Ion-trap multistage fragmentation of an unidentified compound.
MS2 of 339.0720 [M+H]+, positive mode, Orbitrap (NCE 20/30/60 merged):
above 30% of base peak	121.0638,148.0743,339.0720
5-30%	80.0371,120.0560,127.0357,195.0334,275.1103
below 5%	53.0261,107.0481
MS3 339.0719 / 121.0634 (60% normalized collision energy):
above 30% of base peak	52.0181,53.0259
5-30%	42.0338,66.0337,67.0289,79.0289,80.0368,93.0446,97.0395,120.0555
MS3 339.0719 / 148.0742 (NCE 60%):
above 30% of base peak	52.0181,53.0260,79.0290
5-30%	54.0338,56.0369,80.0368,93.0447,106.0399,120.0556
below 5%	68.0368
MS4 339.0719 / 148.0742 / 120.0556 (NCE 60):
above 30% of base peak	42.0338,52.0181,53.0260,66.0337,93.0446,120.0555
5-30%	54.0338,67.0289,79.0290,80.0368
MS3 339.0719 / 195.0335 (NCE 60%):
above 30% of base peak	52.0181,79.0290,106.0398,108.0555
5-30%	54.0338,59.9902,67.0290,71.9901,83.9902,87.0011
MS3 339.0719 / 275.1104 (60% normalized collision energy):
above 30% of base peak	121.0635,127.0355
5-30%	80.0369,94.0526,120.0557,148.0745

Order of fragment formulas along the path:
C14H13F2N4O2S+, minus C7H5F2O2S gives C7H8N4+, minus CH2N gives C6H6N3+
C14H13F2N4O2S+, minus C7H6F2O gives C7H7N4OS+
Anyone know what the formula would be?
C14H12F2N4O2S
Structure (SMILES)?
c1c(C)nn2cc(NS(=O)(=O)Cc3cc(F)ccc3F)cnc12
